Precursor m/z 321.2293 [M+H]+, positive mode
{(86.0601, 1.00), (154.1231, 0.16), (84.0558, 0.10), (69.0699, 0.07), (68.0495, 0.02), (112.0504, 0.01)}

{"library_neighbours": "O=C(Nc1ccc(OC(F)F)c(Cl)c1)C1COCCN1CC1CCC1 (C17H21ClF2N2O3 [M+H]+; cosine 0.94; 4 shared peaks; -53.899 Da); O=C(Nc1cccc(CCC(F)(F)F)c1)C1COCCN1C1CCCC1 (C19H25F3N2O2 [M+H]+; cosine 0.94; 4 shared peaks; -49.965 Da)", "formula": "C17H28N4O2", "fragments": "154.1231 C9H16NO+, 86.0601 C4H8NO+, 84.0558 C3H6N3+, 69.0699 C5H9+", "smiles": "CC(C)(C)n1cc(NC(=O)C2COCCN2C2CCCC2)cn1", "instrument": "Bruker timsTOF Pro 2", "collision_energy": "60 eV", "ccs": "180.3"}
